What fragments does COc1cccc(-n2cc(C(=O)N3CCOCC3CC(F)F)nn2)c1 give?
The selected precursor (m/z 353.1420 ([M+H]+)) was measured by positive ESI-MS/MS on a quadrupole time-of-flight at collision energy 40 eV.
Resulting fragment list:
133.053: 921
146.060: 329
159.032: 218
159.069: 269
161.048: 593
174.056: 536
176.071: 999
Collision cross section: 179.9
